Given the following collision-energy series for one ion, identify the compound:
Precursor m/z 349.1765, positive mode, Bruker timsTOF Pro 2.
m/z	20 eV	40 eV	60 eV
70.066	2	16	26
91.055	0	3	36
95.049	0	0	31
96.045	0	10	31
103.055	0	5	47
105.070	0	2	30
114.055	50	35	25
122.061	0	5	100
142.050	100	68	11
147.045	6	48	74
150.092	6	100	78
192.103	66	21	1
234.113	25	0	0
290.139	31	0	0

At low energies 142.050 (C6H8NO3+) dominates the spectrum; 122.061 (C7H8NO+) does so at high energies.
What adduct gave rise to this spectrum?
[M+H]+
Major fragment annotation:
290.139 C16H20NO4+, 234.113 C13H16NO3+, 192.103 C11H14NO2+, 150.092 C9H12NO+, 147.045 C9H7O2+, 142.050 C6H8NO3+, 122.061 C7H8NO+, 114.055 C5H8NO2+
Candidate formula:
C18H24N2O5
What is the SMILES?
CCOc1ccccc1C(CC(=O)N1CCC(C(=O)O)C1)NC(C)=O
What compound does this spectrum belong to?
1-[3-acetamido-3-(2-ethoxyphenyl)propanoyl]pyrrolidine-3-carboxylic acid
